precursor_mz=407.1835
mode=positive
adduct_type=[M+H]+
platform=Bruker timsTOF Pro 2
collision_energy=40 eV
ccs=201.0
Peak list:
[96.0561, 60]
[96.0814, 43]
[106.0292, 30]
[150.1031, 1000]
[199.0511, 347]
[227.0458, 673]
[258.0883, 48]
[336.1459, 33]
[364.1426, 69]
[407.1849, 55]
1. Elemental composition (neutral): C21H22N6O3
2. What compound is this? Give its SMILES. Cc1noc2nc(-c3ccco3)cc(C(=O)N(C)Cc3nnc4n3CCCCC4)c12
